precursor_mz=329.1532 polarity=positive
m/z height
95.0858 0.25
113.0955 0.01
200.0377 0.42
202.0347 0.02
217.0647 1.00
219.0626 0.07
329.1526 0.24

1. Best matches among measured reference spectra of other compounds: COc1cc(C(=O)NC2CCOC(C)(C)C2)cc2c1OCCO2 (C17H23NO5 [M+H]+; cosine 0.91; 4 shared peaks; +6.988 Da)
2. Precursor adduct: [M+H]+
3. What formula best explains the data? C15H24N2O4S
4. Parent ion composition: C15H25N2O4S+
5. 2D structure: O=S(N)(=O)c1ccc(OCCNC2(CCO)CCCC2)cc1
6. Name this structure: 4-(2-{[1-(2-hydroxyethyl)cyclopentyl]amino}ethoxy)benzene-1-sulfonamide
7. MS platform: Bruker timsTOF Pro 2
8. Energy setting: 20 eV
9. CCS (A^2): 180.9
